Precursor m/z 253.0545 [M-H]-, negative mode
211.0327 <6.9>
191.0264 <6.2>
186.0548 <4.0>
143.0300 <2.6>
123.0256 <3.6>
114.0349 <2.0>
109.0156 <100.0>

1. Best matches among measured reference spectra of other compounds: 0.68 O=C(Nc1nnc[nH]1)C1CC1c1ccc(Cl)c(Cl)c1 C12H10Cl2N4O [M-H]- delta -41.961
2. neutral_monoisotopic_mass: 254.0615
3. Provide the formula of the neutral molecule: C10H8F2N4O2
4. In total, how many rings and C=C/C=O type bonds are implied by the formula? 8
5. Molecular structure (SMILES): c1cc(OC(F)F)ccc1C(=O)Nc1nnc[nH]1
6. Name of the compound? 4-(difluoromethoxy)-N-(4H-1,2,4-triazol-3-yl)benzamide
7. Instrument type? Bruker timsTOF Pro 2
8. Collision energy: 40 eV
9. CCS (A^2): 149.7
